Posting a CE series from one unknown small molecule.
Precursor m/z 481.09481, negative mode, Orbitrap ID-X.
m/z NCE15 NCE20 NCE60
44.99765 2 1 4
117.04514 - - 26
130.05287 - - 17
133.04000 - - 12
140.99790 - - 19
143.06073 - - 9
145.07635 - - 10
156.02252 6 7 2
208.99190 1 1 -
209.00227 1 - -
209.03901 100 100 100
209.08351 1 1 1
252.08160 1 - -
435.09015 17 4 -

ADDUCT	[M+HCOO]-
FORMULA	C19H21ClN4O4S
SMILES	COc1ccc(Cl)cc1NC(=O)NCCN1c2ccccc2N(C2CC2)S1(=O)=O
